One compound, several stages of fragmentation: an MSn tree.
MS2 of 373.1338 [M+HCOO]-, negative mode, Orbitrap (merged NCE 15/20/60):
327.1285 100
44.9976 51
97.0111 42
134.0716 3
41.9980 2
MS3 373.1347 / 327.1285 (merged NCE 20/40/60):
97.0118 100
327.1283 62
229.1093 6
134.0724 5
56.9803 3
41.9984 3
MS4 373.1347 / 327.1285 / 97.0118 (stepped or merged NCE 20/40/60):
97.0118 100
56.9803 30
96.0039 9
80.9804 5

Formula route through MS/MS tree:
C18H21N4O3S-, minus CH2O2 gives C17H19N4OS-, minus C12H14N4O gives C5H5S-
formula: C17H20N4OS
name: N-(1-{5H,6H,7H-CYCLOPENTA[D]PYRIMIDIN-4-YL}PYRROLIDIN-3-YL)-5-METHYLTHIOPHENE-2-CARBOXAMIDE
smiles: Cc1ccc(C(=O)NC2CCN(c3ncnc4c3CCC4)C2)s1
